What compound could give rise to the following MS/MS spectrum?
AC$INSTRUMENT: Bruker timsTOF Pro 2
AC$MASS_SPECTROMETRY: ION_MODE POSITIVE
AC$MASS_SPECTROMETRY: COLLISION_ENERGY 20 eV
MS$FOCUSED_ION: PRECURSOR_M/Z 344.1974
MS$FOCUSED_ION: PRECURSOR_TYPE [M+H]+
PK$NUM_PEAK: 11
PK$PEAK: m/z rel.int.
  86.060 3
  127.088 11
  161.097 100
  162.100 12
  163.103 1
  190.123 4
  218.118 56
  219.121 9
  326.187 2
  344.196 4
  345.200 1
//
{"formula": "C19H25N3O3", "groups": "amide, benzene ring", "smiles": "Cc1noc(C)c1N(C)C(=O)CNC(=O)c1ccc(C(C)(C)C)cc1"}
